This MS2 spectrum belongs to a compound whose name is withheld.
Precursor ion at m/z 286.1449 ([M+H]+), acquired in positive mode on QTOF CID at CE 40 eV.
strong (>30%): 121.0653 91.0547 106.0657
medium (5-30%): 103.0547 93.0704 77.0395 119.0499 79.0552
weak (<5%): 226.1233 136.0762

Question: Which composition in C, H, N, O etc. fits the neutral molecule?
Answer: C17H19NO3
Question: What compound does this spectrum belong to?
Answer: N-[2-(2-hydroxyphenyl)ethyl]-2-methoxy-2-phenylacetamide
Question: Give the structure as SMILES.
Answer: COC(C(=O)NCCc1ccccc1O)c1ccccc1
